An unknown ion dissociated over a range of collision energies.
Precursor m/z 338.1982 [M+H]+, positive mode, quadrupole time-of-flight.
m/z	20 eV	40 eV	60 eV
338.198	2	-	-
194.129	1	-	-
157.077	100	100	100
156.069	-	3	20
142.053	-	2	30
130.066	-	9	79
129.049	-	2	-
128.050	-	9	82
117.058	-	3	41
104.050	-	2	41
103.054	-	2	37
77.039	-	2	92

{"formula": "C19H23N5O", "smiles": "c1ccc(-n2cc(Cn3nccc3NCC3CCOCC3)cn2)cc1"}
